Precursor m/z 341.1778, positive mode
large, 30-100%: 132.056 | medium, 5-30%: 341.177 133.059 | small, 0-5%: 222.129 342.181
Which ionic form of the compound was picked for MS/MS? [M+H]+
MolecularFormula: C19H21FN4O
Structure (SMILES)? Fc1ccccc1COC1CCCN(Cc2cnc3cnccn23)C1
Which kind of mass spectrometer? Bruker timsTOF Pro 2
Collision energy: 20 eV
Collision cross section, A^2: 178.0
